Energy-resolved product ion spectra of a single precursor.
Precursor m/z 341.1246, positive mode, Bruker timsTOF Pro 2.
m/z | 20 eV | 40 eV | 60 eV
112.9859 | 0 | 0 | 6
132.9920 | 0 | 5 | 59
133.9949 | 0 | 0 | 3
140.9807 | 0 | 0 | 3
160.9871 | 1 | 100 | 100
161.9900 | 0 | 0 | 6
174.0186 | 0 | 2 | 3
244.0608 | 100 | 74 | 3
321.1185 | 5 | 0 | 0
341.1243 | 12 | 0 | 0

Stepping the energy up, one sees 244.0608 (C11H12F2NOS+) lose its lead to 160.9871 (C6H3F2OS+).
Q: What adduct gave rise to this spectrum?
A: [M+H]+
Q: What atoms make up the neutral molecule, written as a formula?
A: C15H18F2N4OS
Q: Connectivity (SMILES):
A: Cc1nc(C)n(CC2CCCN2C(=O)c2ccsc2C(F)F)n1
Q: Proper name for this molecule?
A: 1-{[(2S)-1-[2-(difluoromethyl)thiophene-3-carbonyl]pyrrolidin-2-yl]methyl}-3,5-dimethyl-1H-1,2,4-triazole
